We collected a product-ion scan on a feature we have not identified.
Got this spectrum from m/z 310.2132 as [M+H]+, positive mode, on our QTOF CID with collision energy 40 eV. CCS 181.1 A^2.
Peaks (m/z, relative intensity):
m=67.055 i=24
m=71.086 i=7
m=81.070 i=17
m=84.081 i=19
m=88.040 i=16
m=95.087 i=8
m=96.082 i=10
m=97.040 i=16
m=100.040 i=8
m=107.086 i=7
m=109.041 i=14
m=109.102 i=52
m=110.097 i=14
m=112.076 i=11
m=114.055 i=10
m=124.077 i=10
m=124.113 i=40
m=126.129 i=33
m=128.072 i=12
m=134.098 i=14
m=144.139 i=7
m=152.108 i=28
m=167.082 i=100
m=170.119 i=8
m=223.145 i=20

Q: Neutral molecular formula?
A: C16H27N3O3
Q: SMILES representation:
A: CCCc1ncc(CNC(=O)N2CCC(O)CC(C)(C)C2)o1
Q: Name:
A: 5-hydroxy-3,3-dimethyl-N-[(2-propyl-1,3-oxazol-5-yl)methyl]azepane-1-carboxamide
